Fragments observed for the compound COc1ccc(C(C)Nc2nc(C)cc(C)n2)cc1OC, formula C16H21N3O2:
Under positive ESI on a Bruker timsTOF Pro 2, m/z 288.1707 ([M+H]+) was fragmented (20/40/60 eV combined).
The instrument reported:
strong (>30%): 165.092 124.087
medium (5-30%): 150.068 150.103 134.073 135.044 91.054 105.070 103.055 121.065 119.049 77.039 107.049 79.054 133.065 107.061
